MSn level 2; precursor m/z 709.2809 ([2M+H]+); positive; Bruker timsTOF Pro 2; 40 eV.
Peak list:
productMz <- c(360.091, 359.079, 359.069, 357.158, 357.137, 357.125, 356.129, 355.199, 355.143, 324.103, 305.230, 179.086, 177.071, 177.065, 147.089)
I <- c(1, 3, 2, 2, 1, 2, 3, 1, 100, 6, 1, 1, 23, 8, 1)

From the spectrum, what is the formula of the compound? C15H22N4O4S
SMILES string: CNC(=O)c1cccc(NC(=O)CN2CCN(S(C)(=O)=O)CC2)c1
